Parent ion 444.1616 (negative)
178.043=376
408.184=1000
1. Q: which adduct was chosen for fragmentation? [M+Cl]-
2. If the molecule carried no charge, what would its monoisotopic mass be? 409.1921
3. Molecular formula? C24H28ClN3O
4. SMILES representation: CCc1c(C(=O)NCCc2ccc(N3CCCCC3)cc2)[nH]c2ccc(Cl)cc12
5. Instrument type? Orbitrap ID-X, MSn scans merged into one pseudo-MS2
6. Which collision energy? merged NCE 20/30/40/60
